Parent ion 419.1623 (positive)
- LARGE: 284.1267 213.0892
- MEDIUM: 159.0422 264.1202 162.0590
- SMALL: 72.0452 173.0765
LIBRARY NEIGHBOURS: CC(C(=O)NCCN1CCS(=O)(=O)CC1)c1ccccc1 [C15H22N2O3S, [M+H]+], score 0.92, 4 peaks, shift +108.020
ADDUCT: [M+H]+
FORMULA: C19H25F3N2O3S
FRAGMENTS: 284.1267 C15H17F3NO+, 213.0892 C12H12F3+, 159.0422 C8H6F3+
GROUPS: amide, sulfone, tertiary amine, benzene ring, trifluoromethyl
NAME: N-[2-(1,1-dioxo-1lambda6-thiomorpholin-4-yl)ethyl]-1-[3-(trifluoromethyl)phenyl]cyclopentane-1-carboxamide
SMILES: C(=O)(NCCN1CCS(=O)(=O)CC1)C1(c2cccc(C(F)(F)F)c2)CCCC1
INSTRUMENT: Bruker timsTOF Pro 2
COLLISION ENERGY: 40 eV
CCS: 196.0
